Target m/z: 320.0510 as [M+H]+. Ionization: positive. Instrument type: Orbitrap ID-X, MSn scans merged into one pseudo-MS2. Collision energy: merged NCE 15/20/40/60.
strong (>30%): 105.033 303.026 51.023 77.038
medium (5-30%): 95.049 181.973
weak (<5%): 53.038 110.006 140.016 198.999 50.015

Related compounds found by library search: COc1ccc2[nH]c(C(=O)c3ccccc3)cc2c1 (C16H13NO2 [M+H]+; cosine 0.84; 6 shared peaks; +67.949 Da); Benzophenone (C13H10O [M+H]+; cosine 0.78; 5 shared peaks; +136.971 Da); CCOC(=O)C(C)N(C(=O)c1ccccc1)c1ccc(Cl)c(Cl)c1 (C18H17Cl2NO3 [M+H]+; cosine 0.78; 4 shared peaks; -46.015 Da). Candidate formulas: C22H6FNO (+1.2 ppm), C15H14NO3PS (+1.6 ppm), C14H13N3O2S2 (-3.7 ppm), C13H12ClF2NO4 (+4.5 ppm); 33 CHNOPSFCl formulas within 5 ppm. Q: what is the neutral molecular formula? C14H13N3O2S2. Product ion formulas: 303.026 C14H11N2O2S2+, 181.973 C7H4NOS2+, 140.016 C6H6NOS+, 110.006 C5H4NS+, 105.033 C7H5O+, 77.038 C6H5+. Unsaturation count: 10. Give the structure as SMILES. c1(C)cc(C(N)=O)c(NC(=S)NC(=O)c2ccccc2)s1.
